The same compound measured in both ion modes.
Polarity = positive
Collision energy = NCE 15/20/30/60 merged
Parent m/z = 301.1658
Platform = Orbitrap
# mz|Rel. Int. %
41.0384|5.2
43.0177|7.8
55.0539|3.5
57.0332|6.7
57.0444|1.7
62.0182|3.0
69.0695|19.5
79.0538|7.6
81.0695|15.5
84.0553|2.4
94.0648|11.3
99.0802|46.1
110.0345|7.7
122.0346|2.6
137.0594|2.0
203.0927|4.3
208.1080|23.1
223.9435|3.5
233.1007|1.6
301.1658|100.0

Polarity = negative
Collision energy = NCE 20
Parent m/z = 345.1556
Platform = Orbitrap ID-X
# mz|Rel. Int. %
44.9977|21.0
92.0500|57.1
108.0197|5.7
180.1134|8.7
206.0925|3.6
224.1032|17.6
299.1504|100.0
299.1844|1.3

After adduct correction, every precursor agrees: 300.1585 from 301.1658 as [M+H]+; 300.1574 from 345.1556 as [M+HCOO]-.
So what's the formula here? C16H20N4O2. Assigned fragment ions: from the [M+HCOO]- precursor, 299.1504 C16H19N4O2-; 206.0925 C10H12N3O2-; 180.1134 C9H14N3O-; 108.0197 C4H2N3O-; 92.0500 C6H6N-. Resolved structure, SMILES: N(C(=O)Nc1cnn(CC2CCOCC2)c1)c1ccccc1.
